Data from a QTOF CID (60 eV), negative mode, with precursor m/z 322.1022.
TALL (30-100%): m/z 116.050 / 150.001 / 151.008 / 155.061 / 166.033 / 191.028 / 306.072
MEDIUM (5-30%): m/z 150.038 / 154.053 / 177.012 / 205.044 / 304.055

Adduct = [M-H]-
Formula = C18H17N3OS
Smiles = CCc1c(C)sc2nc(Cc3c[nH]c4ccccc34)[nH]c(=O)c12
